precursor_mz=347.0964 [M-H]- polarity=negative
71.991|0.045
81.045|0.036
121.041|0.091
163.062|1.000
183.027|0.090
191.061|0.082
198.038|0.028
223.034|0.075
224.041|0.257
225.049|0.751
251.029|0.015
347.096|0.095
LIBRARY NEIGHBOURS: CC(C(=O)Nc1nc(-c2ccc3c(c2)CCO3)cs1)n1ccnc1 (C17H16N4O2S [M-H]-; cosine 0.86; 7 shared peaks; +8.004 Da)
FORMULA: C19H16N4OS
PRECURSOR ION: C19H15N4OS-
FRAGMENTS: 225.049 C13H9N2S-, 224.041 C13H8N2S-, 223.034 C13H7N2S-, 121.041 C6H5N2O-, 81.045 C4H5N2-
SMILES: Cc1cnn(CC(=O)Nc2nc(-c3ccc4ccccc4c3)cs2)c1
NAME: 2-(4-methyl-1H-pyrazol-1-yl)-N-[4-(naphthalen-2-yl)-1,3-thiazol-2-yl]acetamide
INSTRUMENT: Bruker timsTOF Pro 2
COLLISION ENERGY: 40 eV
CCS: 192.1
